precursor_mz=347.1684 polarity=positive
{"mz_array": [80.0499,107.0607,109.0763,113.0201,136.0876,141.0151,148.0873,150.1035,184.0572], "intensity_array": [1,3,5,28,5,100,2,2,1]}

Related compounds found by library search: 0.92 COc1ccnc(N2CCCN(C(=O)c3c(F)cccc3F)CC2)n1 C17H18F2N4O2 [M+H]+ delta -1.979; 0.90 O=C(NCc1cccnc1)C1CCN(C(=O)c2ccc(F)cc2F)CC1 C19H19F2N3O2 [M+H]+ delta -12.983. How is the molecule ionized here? [M+H]+. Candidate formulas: C17H27FO4S (-0.8 ppm), C18H20F2N4O (+1.8 ppm), C17H25ClF2N2O (-3.5 ppm), C11H26N2O10 (+6.9 ppm); 58 CHNOPSFCl formulas within 10 ppm. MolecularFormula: C18H20F2N4O. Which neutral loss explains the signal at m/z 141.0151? C11H18N4. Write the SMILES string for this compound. Cc1cnc(C)c(N2CCCN(C(=O)c3ccc(F)cc3F)CC2)n1. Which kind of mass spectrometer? Bruker timsTOF Pro 2. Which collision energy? 60 eV. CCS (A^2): 174.4.
